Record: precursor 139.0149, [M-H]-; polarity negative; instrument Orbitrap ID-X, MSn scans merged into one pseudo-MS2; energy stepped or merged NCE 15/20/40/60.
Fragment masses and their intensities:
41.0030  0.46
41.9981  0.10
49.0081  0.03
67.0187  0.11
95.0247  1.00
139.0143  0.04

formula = C5H4N2O3
fragments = 95.0247 C4H3N2O-; 41.9981 CNO-
neutral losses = CO2 (carbon dioxide) to 95.0247
groups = carboxylic acid
smiles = O=C(O)c1ccc(=O)[nH]n1
